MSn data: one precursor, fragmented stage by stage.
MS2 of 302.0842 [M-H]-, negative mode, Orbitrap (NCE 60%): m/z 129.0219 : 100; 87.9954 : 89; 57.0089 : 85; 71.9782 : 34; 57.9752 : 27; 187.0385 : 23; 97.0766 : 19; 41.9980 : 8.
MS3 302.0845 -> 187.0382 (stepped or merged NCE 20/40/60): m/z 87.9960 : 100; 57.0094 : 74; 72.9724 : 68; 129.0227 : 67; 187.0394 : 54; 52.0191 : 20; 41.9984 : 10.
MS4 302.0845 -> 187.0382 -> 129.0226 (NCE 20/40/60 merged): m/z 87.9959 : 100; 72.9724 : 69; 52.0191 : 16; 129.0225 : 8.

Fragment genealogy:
C11H17ClN5OS- -(C5H9NS)-> C6H8ClN4O- -(CH2N2O)-> C5H6ClN2-
Formula	C11H18ClN5OS
Smiles	CCCCNC(=S)NNC(=O)c1c(Cl)c(C)nn1C
Name	N-butyl-2-[(4-chloro-1,3-dimethyl-1H-pyrazol-5-yl)carbonyl]hydrazinecarbothioamide
